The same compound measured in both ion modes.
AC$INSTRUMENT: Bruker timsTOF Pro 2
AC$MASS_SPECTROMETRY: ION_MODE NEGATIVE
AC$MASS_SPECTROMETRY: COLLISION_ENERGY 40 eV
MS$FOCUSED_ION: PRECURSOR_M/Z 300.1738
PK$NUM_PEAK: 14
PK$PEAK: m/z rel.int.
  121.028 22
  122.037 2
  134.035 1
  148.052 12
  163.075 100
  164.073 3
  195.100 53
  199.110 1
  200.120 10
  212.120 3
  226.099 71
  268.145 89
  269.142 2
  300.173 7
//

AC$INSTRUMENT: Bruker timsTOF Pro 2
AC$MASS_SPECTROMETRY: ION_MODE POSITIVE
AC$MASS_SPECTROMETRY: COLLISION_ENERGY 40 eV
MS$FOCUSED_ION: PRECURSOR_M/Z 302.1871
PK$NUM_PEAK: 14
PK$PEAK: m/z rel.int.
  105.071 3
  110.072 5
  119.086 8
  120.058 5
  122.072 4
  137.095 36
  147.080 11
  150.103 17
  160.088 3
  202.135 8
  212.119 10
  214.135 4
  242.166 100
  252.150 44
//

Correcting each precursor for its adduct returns 301.1811 from 300.1738 as [M-H]-; 301.1798 from 302.1871 as [M+H]+.
Question: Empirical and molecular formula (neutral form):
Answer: C17H23N3O2
Question: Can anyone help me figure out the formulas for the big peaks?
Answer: from the [M-H]- precursor, 268.145 C16H18N3O-, 226.099 C13H12N3O-, 200.120 C12H14N3-, 195.100 C9H13N3O2-, 148.052 C7H6N3O-
Question: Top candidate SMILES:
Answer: COC(C)(C)C(=O)Nc1cc(CCc2ccccc2C)n[nH]1
